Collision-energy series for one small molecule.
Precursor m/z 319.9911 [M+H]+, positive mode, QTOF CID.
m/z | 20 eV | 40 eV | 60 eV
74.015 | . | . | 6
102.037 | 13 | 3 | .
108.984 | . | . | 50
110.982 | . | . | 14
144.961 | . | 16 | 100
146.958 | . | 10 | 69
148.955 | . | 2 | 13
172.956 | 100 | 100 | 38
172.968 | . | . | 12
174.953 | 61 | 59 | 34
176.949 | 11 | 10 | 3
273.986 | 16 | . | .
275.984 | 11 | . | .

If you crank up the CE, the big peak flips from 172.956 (C7H3Cl2O+) to 144.961 (C6H3Cl2+).
Q: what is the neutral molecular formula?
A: C12H11Cl2NO3S
Q: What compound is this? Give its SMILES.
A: O=C(NC1(C(=O)O)CCSC1)c1ccc(Cl)cc1Cl
